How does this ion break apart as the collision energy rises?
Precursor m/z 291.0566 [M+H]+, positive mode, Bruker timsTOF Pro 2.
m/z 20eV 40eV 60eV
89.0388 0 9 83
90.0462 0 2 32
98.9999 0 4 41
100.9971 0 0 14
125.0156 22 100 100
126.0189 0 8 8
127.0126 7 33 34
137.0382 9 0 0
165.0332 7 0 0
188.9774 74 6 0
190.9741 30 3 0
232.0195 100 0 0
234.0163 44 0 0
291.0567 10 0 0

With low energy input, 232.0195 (C9H11ClNO2S+) is the prominent product ion; with high energy input, 125.0156 (C7H6Cl+) is.
Formula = C11H15ClN2O3S
Smiles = CNC(=O)CN(C)S(=O)(=O)c1ccc(Cl)cc1C
